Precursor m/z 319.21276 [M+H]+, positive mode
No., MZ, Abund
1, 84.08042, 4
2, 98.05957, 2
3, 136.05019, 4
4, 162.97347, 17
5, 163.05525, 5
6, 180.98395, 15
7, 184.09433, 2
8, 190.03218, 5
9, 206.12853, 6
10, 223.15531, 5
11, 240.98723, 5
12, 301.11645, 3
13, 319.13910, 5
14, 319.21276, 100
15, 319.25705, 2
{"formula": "C17H26N4O2", "rdbe": "7", "groups": "amide; methoxy; pyrrolidine; pyrimidine", "smiles": "COC1CC(CNC(=O)C2CCCC2)N(c2cc(C)ncn2)C1", "instrument": "Orbitrap ID-X", "collision_energy": "NCE 20"}
